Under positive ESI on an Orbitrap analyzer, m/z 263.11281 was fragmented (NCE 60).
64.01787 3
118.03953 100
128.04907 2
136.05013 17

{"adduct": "[M+H]+", "neutral_mass": "262.1066", "candidate_formulas": "C7H15ClN8O (-0.8 ppm), C12H22O2S2 (-2.2 ppm), C12H14N4O3 (-4.0 ppm); 9 CHNOPSFCl formulas within 5 ppm", "formula": "C12H14N4O3", "groups": "carboxylic acid; amide; pyrimidine", "smiles": "[nH]1ccc2c(C(=O)N(C)CCCC(=O)O)ncnc12"}
